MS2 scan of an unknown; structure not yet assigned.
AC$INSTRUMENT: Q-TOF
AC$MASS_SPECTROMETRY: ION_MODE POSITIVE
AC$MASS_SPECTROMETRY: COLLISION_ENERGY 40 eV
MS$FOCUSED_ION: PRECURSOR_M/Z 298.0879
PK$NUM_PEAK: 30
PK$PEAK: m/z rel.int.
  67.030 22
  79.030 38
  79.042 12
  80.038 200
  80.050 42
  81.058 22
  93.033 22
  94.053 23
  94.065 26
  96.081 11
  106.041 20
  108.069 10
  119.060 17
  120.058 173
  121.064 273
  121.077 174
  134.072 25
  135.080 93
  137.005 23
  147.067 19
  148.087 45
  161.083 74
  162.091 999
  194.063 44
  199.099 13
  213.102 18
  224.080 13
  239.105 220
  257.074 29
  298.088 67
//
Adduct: [M+H]+
Formula: C13H11N7S
Rdbe: 12
Groups: nitrile, pyrimidine
Name: 3-({5,6,7-trimethyl-[1,2,4]triazolo[1,5-a]pyrimidin-2-yl}sulfanyl)pyrazine-2-carbonitrile
Smiles: Cc1nc2nc(Sc3nccnc3C#N)nn2c(C)c1C
